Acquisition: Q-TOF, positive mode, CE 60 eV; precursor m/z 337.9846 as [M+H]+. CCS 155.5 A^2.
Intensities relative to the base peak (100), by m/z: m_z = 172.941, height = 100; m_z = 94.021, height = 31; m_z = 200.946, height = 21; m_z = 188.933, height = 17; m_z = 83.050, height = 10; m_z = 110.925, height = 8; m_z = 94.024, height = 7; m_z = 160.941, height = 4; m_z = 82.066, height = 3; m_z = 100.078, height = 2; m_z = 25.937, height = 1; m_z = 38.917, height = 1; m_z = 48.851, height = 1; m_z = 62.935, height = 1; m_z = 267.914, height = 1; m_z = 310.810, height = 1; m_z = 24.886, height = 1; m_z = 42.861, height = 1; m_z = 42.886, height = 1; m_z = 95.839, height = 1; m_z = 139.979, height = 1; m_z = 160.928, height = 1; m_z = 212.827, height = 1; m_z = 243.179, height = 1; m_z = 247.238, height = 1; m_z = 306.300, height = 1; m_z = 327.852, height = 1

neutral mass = 336.9784
precursor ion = C11H14BrFNO3S+
fragments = 172.941 C6H3BrF+, 94.021 C6H3F+, 83.050 C5H7O+, 82.066 C5H8N+
formula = C11H13BrFNO3S
rdbe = 5
groups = alcohol; sulfonamide; benzene ring; piperidine; aryl fluoride; aryl bromide
smiles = O=S(=O)(c1ccc(F)cc1Br)N1CCC(O)CC1
